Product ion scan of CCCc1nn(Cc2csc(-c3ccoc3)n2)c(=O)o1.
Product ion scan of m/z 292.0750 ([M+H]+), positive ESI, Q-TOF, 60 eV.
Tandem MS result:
+++ [> 30 %]: [70.995 80.050 94.029]
++ [5–30 %]: [83.991 97.010 122.006 123.014 124.021]
CCS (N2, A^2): 164.0
